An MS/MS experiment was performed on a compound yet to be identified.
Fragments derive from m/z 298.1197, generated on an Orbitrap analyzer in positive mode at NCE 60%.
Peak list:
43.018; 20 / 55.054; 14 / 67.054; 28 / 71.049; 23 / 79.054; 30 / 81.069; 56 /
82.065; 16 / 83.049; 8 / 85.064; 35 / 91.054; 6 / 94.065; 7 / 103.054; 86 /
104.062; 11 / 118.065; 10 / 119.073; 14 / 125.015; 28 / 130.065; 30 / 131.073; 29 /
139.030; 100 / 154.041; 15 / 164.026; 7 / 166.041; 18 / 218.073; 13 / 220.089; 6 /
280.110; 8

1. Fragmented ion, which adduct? [M+H]+
2. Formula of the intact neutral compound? C15H20ClNO3
3. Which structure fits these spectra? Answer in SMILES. O=C(O)CC1CCN(CC(O)c2cccc(Cl)c2)CC1
